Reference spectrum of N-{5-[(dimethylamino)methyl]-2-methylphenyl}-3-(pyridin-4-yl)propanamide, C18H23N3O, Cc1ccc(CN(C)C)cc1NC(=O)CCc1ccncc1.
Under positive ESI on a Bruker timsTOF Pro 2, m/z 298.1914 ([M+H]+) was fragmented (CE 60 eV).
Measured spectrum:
-----
77.039,27 [C6H5+]
78.037,14
79.055,9
80.050,10 [C5H6N+]
91.055,18 [C7H7+]
92.050,2 [C6H6N+]
93.058,4 [C6H7N+]
93.070,20 [C7H9+]
103.055,6 [C8H7+]
104.050,4 [C7H6N+]
105.057,7 [C7H7N+]
106.066,100 [C7H8N+]
118.066,4 [C8H8N+]
120.082,50 [C8H10N+]
134.061,5 [C8H8NO+]
142.066,4 [C10H8N+]
-----
CCS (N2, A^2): 165.1
